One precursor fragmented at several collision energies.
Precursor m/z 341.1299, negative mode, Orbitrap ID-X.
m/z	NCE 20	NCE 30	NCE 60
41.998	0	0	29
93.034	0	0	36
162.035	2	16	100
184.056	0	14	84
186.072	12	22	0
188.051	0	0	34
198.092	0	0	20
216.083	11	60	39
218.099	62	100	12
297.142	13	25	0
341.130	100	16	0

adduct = [M-H]-
fragments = 297.142 C18H18FN2O-, 218.099 C13H13FNO-, 198.092 C13H12NO-, 186.072 C12H9FN-, 93.034 C6H5O-, 41.998 CNO-
formula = C19H19FN2O3
smiles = O=C(O)c1cccc(C(=O)N2CCCCC2Cc2ccc(F)cc2)n1
